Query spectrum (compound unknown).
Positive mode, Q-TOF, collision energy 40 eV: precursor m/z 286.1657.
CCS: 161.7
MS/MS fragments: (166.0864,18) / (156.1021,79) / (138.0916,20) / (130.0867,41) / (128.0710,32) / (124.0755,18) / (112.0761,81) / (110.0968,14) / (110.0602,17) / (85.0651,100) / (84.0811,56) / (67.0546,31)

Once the [M+H]+ adduct is accounted for, M = 286.1657 - 1.0073 = 285.1584 Da.
Got 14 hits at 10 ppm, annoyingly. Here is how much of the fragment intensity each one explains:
C15H19N5O -1.9 ppm, 86%
C14H23NO5 +2.8 ppm, 100%
C12H20FN5O2 -5.9 ppm, 100%
C13H24N3O2P -7.7 ppm, 100%
Tie-break: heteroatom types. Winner C14H23NO5 (+2.8 ppm, RDBE 4); runner-up C12H20FN5O2 needs more element kinds.
Explained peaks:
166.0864 C9H12NO2+, loss of C5H12O3
156.1021 C8H14NO2+, loss of C6H10O3
138.0916 C8H12NO+, loss of C6H12O4
130.0867 C6H12NO2+, loss of C8H12O3
128.0710 C6H10NO2+, loss of C8H14O3
112.0761 C6H10NO+, loss of C8H14O4
85.0651 C5H9O+, loss of C9H15NO4
84.0811 C5H10N+, loss of C9H14O5; tetrahydropyridinium (piperidine type)
67.0546 C5H7+, loss of C9H17NO5
Substructures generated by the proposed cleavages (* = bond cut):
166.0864 *C(=O)C1CCCN(C(=O)C(*)C)C1
156.1021 *OC(C)C(=O)N1CCCC(*)C1
138.0916 *C1CCCN(C(=O)C(*)C)C1
130.0867 *N1CCCC(C(=O)O)C1
The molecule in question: 1-{2-[(oxolan-2-yl)methoxy]propanoyl}piperidine-3-carboxylic acid (C14H23NO5), SMILES CC(OCC1CCCO1)C(=O)N1CCCC(C(=O)O)C1.
